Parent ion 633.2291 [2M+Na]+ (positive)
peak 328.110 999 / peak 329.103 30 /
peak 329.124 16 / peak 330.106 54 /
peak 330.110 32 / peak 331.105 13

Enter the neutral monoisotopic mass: 305.1198. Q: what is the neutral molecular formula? C15H19N3O2S. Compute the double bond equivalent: 8. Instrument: Bruker timsTOF Pro 2. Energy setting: 20 eV. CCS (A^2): 234.8.
